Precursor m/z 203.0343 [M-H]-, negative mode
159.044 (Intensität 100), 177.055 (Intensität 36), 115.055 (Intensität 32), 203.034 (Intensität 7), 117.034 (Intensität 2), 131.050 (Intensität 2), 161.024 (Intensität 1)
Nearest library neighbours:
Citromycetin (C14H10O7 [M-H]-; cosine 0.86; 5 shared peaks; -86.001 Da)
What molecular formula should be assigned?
C11H8O4
Determine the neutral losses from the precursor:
CO2 (carbon dioxide) to 159.044
Suggested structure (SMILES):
Cc1c(C(=O)O)oc(=O)c2ccccc12
Instrument:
Orbitrap ID-X
CE:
stepped or merged NCE 15/20/60
